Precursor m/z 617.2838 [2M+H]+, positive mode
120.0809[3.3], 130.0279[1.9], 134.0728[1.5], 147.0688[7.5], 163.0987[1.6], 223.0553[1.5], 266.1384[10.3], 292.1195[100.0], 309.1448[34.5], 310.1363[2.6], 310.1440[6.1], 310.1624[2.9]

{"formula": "C16H16N6O", "fragments": "309.1448 C16H17N6O+; 292.1195 C16H14N5O+; 266.1384 C15H16N5+; 120.0809 C8H10N+", "smiles": "N#Cc1nccnc1N1CCN(c2ccc(C(N)=O)cc2)CC1", "name": "4-[4-(3-cyanopyrazin-2-yl)piperazin-1-yl]benzamide", "instrument": "Bruker timsTOF Pro 2", "collision_energy": "stepped 20/40/60 eV", "ccs": "243.0"}
